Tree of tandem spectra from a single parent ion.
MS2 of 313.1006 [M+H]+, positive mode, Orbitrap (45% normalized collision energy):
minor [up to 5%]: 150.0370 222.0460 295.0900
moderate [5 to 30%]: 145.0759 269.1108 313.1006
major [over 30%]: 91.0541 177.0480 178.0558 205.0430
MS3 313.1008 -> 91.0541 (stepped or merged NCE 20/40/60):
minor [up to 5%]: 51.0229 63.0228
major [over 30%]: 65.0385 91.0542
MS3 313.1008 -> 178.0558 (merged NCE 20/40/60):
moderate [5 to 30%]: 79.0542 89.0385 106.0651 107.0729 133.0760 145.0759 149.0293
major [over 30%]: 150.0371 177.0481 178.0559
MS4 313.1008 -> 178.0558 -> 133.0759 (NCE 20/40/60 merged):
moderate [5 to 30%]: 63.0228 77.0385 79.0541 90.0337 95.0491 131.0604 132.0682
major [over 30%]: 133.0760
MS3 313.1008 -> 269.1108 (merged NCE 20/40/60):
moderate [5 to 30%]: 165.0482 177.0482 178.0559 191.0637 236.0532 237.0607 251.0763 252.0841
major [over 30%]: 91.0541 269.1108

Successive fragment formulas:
C17H17N2O2S+ -(C10H10N2O2S)-> C7H7+
C17H17N2O2S+ -(C8H7O2)-> C9H10N2S+ -(CHS)-> C8H9N2+
C17H17N2O2S+ -(CO2)-> C16H17N2S+
formula: C17H16N2O2S
smiles: C(OC(=O)c1sc2nc(C)cc(C)c2c1N)c1ccccc1
